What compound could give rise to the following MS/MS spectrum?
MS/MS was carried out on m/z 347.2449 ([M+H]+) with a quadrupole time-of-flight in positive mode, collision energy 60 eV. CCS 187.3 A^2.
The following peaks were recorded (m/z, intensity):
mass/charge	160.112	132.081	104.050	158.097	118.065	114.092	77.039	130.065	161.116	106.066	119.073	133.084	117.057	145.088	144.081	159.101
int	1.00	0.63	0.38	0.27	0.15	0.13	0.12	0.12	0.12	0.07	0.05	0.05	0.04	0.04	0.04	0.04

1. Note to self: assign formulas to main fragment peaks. 160.112 C11H14N+, 158.097 C11H12N+, 132.081 C9H10N+, 130.065 C9H8N+, 118.065 C8H8N+, 114.092 C6H12NO+, 104.050 C7H6N+, 77.039 C6H5+
2. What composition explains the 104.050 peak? C7H6N+
3. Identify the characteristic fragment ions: 77.039 = phenyl
4. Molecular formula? C19H30N4O2
5. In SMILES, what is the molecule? CN(CCN1CCOCC1)C(=O)NC1CCCN(c2ccccc2)C1
